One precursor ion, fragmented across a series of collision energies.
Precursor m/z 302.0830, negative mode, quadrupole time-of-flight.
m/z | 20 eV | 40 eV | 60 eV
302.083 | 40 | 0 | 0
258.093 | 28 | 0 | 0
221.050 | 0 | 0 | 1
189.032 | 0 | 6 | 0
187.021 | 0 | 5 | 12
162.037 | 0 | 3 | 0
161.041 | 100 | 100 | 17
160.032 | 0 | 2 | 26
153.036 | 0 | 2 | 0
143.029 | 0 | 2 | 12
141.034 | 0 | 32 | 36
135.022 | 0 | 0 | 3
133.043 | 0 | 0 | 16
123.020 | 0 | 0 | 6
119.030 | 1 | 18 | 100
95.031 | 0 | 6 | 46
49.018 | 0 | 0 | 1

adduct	[M-H]-
formula	C16H14FNO4
smiles	O=C(NC(C(=O)O)C1CC1)c1ccc(-c2ccc(F)cc2)o1
